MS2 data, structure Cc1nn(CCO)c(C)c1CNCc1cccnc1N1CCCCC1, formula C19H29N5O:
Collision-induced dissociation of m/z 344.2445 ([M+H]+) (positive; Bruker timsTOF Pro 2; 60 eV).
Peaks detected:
-----
109.0764 = 999 (C6H9N2+)
153.1027 = 306 (C8H13N2O+)
147.0921 = 192 (C9H11N2+)
68.0495 = 91 (C4H6N+)
92.0502 = 71 (C6H6N+)
135.0915 = 44 (C8H11N2+)
132.0685 = 34 (C8H8N2+)
175.1230 = 31 (C11H15N2+)
122.0834 = 24 (C7H10N2+)
121.0774 = 23 (C7H9N2+)
-----
CCS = 179.4
